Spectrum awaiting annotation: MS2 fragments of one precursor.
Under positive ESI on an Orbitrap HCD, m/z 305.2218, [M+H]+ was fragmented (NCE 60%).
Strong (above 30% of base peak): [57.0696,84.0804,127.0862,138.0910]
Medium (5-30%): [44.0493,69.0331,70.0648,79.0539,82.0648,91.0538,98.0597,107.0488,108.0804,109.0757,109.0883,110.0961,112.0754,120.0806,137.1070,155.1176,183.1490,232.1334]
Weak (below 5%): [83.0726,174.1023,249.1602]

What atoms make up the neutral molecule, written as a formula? C18H28N2O2
SMILES: CC(C)(C)NC(=O)C1CCN(CCCOc2ccccc2)C1
Name: N-tert-butyl-1-(3-phenoxypropyl)pyrrolidine-3-carboxamide
